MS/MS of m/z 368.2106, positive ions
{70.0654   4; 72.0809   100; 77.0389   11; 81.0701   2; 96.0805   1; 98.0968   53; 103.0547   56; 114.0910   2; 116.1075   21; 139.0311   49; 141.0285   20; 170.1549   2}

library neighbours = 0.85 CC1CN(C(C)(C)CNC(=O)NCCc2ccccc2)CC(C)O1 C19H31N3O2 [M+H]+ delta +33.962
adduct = [M+H]+
candidate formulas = C14H27F2N5O4 (+0.6 ppm), C19H30ClN3O2 (+1.8 ppm), C17H29ClF3N3 (+8.5 ppm), C15H26ClN9 (+9.1 ppm); 36 CHNOPSFCl formulas within 10 ppm
formula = C19H30ClN3O2
fragments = 139.0311 C8H8Cl+; 116.1075 C6H14NO+; 103.0547 C8H7+; 98.0968 C6H12N+; 72.0809 C4H10N+
diagnostic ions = 77.0389 = phenyl
groups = tertiary amine; urea; benzene ring; morpholine; aryl chloride
smiles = CC1CN(C(C)(C)CNC(=O)NCCc2cccc(Cl)c2)CC(C)O1
instrument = Bruker timsTOF Pro 2
collision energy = 60 eV
ccs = 183.6
